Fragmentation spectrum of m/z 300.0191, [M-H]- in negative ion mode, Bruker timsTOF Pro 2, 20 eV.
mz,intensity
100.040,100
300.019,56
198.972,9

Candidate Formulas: C7H14Cl2N5O2P (+0.5 ppm), C7H7F4N5O2S (+2.4 ppm), C13H13Cl2NO3 (-2.9 ppm), C10H12ClF3NO2P (+5.8 ppm), C14H8ClF4N (-5.9 ppm); 60 CHNOPSFCl formulas within 10 ppm
Formula: C13H13Cl2NO3
Name: 1-[3-(2,4-dichlorophenyl)propanamido]cyclopropane-1-carboxylic acid
Smiles: c1(CCC(=O)NC2(C(=O)O)CC2)ccc(Cl)cc1Cl
